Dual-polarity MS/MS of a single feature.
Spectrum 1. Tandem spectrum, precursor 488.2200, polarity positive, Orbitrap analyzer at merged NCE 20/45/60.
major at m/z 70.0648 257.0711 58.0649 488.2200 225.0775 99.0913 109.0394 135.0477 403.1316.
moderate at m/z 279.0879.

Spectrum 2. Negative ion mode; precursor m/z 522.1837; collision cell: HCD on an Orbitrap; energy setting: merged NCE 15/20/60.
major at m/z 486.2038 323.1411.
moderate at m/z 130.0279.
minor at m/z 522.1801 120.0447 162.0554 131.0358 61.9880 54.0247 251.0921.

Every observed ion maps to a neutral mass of 487.2127 from 488.2200 as [M+H]+; 487.2143 from 522.1837 as [M+Cl]-.
formula	C26H26FN7O2
fragments	from the [M+Cl]- precursor, 486.2038 C26H25FN7O2-, 131.0358 C6H3N4-
class	Piperazines
smiles	C1CN(C)CCN1c1ccc(Nc2nc(Oc3cccc(NC(=O)C=C)c3)c3cc[nH]c3n2)cc1F
name	Avitinib
